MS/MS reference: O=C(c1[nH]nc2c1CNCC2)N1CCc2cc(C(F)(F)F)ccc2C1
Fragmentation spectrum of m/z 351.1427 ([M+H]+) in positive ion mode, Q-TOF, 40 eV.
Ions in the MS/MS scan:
# over 30%
150.067 [C7H8N3O+]
# 5 to 30%
121.040 [C6H5N2O+] / 200.069 [C10H9F3N+] / 202.084 [C10H11F3N+]
# up to 5%
95.062 / 105.046 / 122.072 / 123.056 [C6H7N2O+]
CCS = 206.9
